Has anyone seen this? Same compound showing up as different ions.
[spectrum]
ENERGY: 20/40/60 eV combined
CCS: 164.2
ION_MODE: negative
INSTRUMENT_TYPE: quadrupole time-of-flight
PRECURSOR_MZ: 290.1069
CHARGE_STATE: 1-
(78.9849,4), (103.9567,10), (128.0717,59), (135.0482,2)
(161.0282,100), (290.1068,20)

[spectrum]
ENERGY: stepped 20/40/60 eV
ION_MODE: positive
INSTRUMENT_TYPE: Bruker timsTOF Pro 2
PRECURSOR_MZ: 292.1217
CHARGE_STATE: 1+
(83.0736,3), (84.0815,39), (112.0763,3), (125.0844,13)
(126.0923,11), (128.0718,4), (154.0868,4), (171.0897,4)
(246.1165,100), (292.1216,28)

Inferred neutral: 291.1142 from 290.1069 as [M-H]-; 291.1144 from 292.1217 as [M+H]+
Formula	C12H21NO5S
Fragments	from the [M-H]- precursor, 161.0282 C6H9O3S-, 128.0717 C6H10NO2-, 103.9567 C2O3S-, 78.9849 CH3O2S-
Smiles	CC(C)CS(=O)(=O)CC(=O)N1CCC(C)(C(=O)O)C1
Name	3-methyl-1-[2-(2-methylpropanesulfonyl)acetyl]pyrrolidine-3-carboxylic acid
